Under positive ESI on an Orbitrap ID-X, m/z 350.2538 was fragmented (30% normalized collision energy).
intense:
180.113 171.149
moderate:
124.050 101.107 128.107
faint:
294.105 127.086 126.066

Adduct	[M+H]+
Formula	C18H31N5O2
Smiles	c1(NC(=O)N2CCCN(C(=O)C(C)C)CC2)cc(C)n(C(C)CC)n1
